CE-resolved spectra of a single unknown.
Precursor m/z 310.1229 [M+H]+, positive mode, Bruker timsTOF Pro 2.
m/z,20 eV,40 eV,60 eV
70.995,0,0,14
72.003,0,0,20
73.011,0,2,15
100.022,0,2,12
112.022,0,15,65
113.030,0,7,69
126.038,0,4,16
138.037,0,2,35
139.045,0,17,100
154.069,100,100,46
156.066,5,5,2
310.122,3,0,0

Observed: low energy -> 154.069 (C8H12NS+) base peak; high energy -> 139.045 (C7H9NS+) base peak.
What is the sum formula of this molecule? C14H19N3O3S. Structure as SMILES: CCOc1cc(C(=O)NC(C)(CC)c2nc(C)cs2)on1.
